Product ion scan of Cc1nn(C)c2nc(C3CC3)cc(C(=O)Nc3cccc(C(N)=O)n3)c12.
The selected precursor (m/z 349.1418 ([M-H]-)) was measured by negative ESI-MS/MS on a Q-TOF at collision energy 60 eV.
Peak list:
(91.030 49) / (115.030 55) / (119.024 27) / (130.041 12) / (141.047 29) / (143.061 33) / (171.081 100) / (186.104 79).
CCS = 190.7
